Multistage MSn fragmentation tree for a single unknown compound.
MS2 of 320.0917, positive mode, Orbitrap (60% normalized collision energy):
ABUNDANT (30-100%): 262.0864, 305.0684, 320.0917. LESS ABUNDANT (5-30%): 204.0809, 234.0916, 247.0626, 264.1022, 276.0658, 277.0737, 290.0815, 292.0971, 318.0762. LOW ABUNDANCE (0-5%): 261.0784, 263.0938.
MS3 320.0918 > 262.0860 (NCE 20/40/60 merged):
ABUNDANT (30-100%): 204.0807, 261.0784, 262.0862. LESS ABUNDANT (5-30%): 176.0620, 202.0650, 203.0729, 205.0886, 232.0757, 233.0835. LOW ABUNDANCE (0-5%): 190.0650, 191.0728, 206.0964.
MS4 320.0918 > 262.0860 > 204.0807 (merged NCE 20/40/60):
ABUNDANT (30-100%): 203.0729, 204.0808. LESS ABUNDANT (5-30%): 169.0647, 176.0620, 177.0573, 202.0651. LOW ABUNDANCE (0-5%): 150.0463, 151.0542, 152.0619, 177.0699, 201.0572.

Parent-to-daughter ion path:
C19H14NO4+ -(C2H2O2)-> C17H12NO2+ -(C2H2O2)-> C15H10N+
State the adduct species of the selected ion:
[M]+
What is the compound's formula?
C19H14NO4+
Predicted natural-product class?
Alkaloids / Tyrosine alkaloids / Protoberberine alkaloids
Tentative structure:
c1c2c(cc3c1OCO3)-c1cc3cc4c(cc3c[n+]1CC2)OCO4
What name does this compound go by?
Pseudocoptisine
